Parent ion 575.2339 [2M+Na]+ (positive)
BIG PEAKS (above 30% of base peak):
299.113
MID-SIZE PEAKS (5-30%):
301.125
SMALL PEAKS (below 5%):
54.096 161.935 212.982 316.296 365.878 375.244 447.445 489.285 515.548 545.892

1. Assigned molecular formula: C13H16N4O3
2. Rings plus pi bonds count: 8
3. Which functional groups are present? amide; morpholine; furan
4. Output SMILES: Cc1cocc1C(=O)N1CCOC(Cn2ccnn2)C1
5. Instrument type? Bruker timsTOF Pro 2
6. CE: 20/40/60 eV combined
7. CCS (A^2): 219.1
